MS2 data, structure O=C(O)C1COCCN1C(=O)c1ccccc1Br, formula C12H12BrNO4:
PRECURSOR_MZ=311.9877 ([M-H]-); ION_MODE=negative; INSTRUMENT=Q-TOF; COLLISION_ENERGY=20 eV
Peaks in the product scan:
198.9400 100
78.9197 21
311.9880 19
154.9507 5
Ion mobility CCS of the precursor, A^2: 159.6
